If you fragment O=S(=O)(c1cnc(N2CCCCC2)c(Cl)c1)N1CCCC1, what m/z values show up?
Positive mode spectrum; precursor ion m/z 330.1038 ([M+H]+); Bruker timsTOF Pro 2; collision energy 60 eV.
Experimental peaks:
over 30% | 84.082 [C5H10N+] / 119.062 / 140.014 / 141.022 [C6H6ClN2+] / 181.053 [C9H10ClN2+] / 182.061
5 to 30% | 111.995 [C5H3ClN+] / 154.032
